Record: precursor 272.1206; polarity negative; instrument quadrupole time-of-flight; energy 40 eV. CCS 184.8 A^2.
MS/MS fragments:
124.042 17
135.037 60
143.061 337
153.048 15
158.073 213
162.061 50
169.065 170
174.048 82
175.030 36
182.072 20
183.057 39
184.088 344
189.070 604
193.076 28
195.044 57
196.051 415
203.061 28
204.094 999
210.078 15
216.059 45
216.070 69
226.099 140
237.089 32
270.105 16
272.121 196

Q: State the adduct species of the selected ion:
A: [M-H]-
Q: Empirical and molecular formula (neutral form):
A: C15H16FN3O
Q: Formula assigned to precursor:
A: C15H15FN3O-
Q: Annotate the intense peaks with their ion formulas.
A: 226.099 C13H12N3O-, 216.070 C12H9FN2O-, 204.094 C11H11FN3-, 196.051 C11H6N3O-, 184.088 C11H10N3-
Q: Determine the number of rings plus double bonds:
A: 9
Q: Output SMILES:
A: Cc1cc(C)n(-c2ccc(NC(=O)C3CC3)cc2F)n1
